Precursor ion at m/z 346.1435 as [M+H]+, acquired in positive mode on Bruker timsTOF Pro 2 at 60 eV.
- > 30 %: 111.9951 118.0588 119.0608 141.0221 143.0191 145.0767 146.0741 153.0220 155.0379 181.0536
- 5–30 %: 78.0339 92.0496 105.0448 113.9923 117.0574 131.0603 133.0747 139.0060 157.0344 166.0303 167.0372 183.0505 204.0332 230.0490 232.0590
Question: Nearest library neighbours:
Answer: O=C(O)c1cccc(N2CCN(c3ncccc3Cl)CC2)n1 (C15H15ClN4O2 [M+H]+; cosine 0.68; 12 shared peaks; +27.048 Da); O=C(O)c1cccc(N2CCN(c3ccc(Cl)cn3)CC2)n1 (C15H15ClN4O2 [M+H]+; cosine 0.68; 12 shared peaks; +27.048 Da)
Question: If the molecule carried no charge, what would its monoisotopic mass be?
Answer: 345.1356
Question: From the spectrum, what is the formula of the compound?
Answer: C17H20ClN5O
Question: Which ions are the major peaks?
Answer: 141.0221 C6H6ClN2+, 119.0608 C7H7N2+, 111.9951 C5H3ClN+
Question: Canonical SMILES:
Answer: C1CN(c2ccnc(C(=O)NCC)c2)CCN1c1ccc(Cl)cn1
